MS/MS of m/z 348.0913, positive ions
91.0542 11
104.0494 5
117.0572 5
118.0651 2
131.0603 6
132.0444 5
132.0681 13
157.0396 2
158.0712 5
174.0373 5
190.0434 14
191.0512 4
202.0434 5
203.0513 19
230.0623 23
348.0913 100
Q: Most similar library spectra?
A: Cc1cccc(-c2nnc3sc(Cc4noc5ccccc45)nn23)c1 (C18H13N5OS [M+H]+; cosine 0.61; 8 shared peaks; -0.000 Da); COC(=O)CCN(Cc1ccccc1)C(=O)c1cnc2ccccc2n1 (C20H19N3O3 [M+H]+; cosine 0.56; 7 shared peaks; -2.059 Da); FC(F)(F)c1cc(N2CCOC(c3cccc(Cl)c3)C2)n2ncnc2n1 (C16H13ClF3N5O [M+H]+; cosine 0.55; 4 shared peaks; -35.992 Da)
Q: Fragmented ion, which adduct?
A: [M+H]+
Q: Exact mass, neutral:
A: 347.0841
Q: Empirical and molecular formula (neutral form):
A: C18H13N5OS
Q: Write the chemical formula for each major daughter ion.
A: 132.0444 C8H6NO+, 104.0494 C7H6N+, 91.0542 C7H7+
Q: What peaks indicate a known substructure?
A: 91.0542 = benzyl/tropylium
Q: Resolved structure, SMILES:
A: c1(Cc2noc3ccccc23)nn2c(Cc3ccccc3)nnc2s1
Q: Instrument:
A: Orbitrap ID-X
Q: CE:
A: NCE 20/45/60 merged
